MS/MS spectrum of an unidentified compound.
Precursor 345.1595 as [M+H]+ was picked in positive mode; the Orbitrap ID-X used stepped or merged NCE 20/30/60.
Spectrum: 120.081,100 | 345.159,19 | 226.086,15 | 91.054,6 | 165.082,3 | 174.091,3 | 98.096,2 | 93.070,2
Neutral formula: C22H20N2O2. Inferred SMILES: Cc1ccccc1N1CC(C(=O)Nc2ccc3ccccc3c2)CC1=O.
